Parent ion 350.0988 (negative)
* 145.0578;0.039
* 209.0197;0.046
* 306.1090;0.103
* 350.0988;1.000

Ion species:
[M-H]-
Which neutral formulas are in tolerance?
C11H21F4N3OS2 (-0.4 ppm), C13H19F2N3O4S (-1.0 ppm), C14H12F3N7O (+1.5 ppm), C12H22F4NO2PS (+4.5 ppm), C14H15F2N7S (-4.8 ppm); 46 CHNOPSFCl formulas within 5 ppm
What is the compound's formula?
C13H19F2N3O4S
Which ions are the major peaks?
306.1090 C12H18F2N3O2S-, 209.0197 C6H7F2N2O2S-, 145.0578 C6H7F2N2-
Inferred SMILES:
Cc1nn(C)c(S(=O)(=O)N2CCCC(CC(=O)O)C2)c1C(F)F
Instrument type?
Orbitrap ID-X
Which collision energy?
20% (normalized)
